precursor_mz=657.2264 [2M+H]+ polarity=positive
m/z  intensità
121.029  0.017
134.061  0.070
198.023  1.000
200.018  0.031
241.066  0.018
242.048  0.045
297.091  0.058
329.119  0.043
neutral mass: 328.1093
formula: C14H20N2O5S
fragments: 242.048 C10H12NO4S+; 198.023 C8H8NO3S+; 134.061 C8H8NO+
name: 4-[2-(methoxymethyl)morpholine-4-carbonyl]-N-methylbenzene-1-sulfonamide
smiles: CNS(=O)(=O)c1ccc(C(=O)N2CCOC(COC)C2)cc1
instrument: Bruker timsTOF Pro 2
collision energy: 60 eV
ccs: 249.3
